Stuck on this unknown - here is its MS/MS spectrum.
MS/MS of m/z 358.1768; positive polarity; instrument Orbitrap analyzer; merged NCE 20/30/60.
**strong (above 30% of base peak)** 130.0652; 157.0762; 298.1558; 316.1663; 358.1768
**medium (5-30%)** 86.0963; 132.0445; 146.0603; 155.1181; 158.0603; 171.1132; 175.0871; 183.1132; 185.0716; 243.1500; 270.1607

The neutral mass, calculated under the [M+H]+ assumption, is 358.1768 - 1.0073 = 357.1695 Da.
26 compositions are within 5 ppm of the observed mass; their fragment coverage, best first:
C19H23N3O4 +1.9 ppm, 100%
C13H24N7O3P +4.8 ppm, 99%
C12H23N9O2S -0.1 ppm, 91%
C17H25F2N3OS +2.5 ppm, 86%
C14H24ClN7O2 +4.3 ppm, 81%
Record: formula C19H23N3O4; mass accuracy +1.9 ppm; RDBE 10; chosen by fragment support.
Diagnostic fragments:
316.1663 C17H22N3O3+, loss of ketene (C2H2O)
298.1558 C17H20N3O2+, loss of C2H4O2
270.1607 C16H20N3O+, loss of C3H4O3
171.1132 C8H15N2O2+, loss of C11H9NO2
158.0603 C10H8NO+, loss of C9H16N2O3
157.0762 C10H9N2+, loss of C9H15NO4
130.0652 C9H8N+, loss of C10H16N2O4
Which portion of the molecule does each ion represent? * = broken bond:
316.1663 *N1c2ccccc2C2(O)CC3C(=O)NC(CC(C)C)C(=O)N3C12
298.1558 *N1c2ccccc2C2(*)CC3C(=O)NC(CC(C)C)C(=O)N3C12
171.1132 *C1C(=O)NC(CC(C)C)C(=O)N1*
The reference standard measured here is Protubonine A, C19H23N3O4, CC(=O)N1c2ccccc2C2(O)CC3C(=O)NC(CC(C)C)C(=O)N3C12.
This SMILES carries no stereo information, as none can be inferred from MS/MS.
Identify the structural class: Indoles and derivatives / Pyrroloindoles
